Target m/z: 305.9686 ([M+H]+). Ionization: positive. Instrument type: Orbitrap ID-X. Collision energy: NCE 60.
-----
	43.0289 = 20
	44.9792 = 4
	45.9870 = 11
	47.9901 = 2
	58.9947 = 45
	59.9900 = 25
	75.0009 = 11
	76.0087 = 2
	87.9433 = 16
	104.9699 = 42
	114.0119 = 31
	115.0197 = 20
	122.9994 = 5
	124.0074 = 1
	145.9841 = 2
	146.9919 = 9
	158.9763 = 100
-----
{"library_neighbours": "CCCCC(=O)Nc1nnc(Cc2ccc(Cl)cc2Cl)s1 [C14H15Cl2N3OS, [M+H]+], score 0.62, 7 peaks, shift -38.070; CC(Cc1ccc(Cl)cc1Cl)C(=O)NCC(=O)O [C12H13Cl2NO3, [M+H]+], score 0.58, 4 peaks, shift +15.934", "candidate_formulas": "C10H9Cl2N3S2 (-0.6 ppm), C8H5ClFN5OS2 (+1.7 ppm), C7H10Cl2NO6P (-3.1 ppm); 23 CHNOPSFCl formulas within 5 ppm", "formula": "C10H9Cl2N3S2", "groups": "thioether; benzene ring; aryl chloride", "smiles": "n1nc(CSCc2ccc(Cl)cc2Cl)sc1N"}
